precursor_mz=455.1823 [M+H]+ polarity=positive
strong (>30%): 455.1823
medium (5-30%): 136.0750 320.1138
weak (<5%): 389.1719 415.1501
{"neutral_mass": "454.1753", "candidate_formulas": "C25H22N6O3 (-0.7 ppm), C15H28F2N8O2S2 (+1.2 ppm), C15H23ClF4N10 (+4.1 ppm); 121 CHNOPSFCl formulas within 5 ppm", "formula": "C25H22N6O3", "name": "Tirabrutinib", "smiles": "CC#CC(=O)N1CCC(n2c(=O)n(-c3ccc(Oc4ccccc4)cc3)c3c(N)ncnc32)C1", "instrument": "Orbitrap ID-X", "collision_energy": "NCE 20%"}
